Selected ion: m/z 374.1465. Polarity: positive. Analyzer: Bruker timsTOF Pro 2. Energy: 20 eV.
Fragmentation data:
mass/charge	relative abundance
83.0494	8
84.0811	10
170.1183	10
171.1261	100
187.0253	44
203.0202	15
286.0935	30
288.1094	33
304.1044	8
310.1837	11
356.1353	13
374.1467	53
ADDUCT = [M+H]+
FORMULA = C17H27NO4S2
SMILES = CC1(C)CN(S(=O)(=O)c2ccc(C(C)(C)C)s2)CC2(CCOC2)O1
